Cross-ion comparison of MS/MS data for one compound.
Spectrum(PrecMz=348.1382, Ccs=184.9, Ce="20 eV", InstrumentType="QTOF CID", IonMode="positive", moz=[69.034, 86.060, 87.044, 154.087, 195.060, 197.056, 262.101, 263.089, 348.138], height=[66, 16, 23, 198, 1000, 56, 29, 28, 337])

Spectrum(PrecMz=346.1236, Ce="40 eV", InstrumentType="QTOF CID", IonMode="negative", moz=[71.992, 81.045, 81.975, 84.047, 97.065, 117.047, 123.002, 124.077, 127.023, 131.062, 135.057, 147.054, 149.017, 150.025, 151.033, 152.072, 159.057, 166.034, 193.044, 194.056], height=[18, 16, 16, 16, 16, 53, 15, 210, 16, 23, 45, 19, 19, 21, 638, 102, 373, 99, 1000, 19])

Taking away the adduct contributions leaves 347.1309 from 348.1382 as [M+H]+, 347.1309 from 346.1236 as [M-H]-.
Q: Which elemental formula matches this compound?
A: C17H21N3O3S
Q: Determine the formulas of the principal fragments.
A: from the [M+H]+ precursor, 195.060 C9H11N2OS+; 154.087 C8H12NO2+; 69.034 C4H5O+
Q: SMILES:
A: Cc1cc(-c2csc(NC(=O)CCCNC(=O)C3CC3)n2)c(C)o1
Q: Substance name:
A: 4-(cyclopropylformamido)-N-[4-(2,5-dimethylfuran-3-yl)-1,3-thiazol-2-yl]butanamide
